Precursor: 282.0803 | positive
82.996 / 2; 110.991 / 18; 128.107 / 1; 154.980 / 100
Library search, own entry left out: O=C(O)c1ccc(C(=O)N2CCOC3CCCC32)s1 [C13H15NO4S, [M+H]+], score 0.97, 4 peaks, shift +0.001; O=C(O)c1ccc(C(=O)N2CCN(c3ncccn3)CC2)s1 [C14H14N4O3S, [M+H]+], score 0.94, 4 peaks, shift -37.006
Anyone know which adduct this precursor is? [M+H]+
Calc. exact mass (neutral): 281.0722
Give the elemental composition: C13H15NO4S
Major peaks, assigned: 154.980 C6H3O3S+; 110.991 C5H3OS+
Product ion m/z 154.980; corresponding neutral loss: C7H13NO
Degree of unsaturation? 7
Inferred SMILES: O=C(O)c1ccc(C(=O)N2CCC3(CCOC3)C2)s1
Instrument: Bruker timsTOF Pro 2
Which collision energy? 40 eV
CCS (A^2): 164.1
